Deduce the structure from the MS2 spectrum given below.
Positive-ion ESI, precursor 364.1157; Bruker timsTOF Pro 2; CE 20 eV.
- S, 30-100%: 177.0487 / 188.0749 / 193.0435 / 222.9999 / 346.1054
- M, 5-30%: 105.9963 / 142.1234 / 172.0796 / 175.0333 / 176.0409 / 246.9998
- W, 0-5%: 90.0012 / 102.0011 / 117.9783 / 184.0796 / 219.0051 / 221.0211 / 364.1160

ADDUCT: [M+H]+
NEUTRAL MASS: 363.1075
PRECURSOR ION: C17H22N3O2S2+
FRAGMENTS: 346.1054 C17H20N3OS2+, 222.9999 C9H7N2OS2+, 188.0749 C8H14NO2S+, 177.0487 C9H9N2S+, 142.1234 C8H16NO+
NEUTRAL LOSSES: H2O (water) to 346.1054
FORMULA: C17H21N3O2S2
RDBE: 9
GROUPS: amide; benzene ring
NAME: N-cyclohexyl-2-[(5-phenyl-1,3,4-thiadiazol-2-yl)methanesulfinyl]acetamide
SMILES: O=C(CS(=O)Cc1nnc(-c2ccccc2)s1)NC1CCCCC1
